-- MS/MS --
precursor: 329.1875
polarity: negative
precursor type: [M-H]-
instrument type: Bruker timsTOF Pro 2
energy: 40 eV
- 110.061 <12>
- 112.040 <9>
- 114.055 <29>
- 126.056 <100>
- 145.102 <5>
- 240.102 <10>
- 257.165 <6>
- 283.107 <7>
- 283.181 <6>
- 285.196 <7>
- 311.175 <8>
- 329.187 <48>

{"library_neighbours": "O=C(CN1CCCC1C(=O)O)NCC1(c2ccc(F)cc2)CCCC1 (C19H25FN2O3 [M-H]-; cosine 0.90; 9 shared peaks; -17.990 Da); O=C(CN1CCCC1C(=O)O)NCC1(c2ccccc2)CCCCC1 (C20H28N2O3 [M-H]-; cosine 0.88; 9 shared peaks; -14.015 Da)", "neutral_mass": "330.1943", "formula": "C19H26N2O3", "precursor_ion": "C19H25N2O3-", "rdbe": "8", "groups": "carboxylic acid; amide; tertiary amine; benzene ring; pyrrolidine", "smiles": "O=C(CN1CCCC1C(=O)O)NCC1(c2ccccc2)CCCC1"}
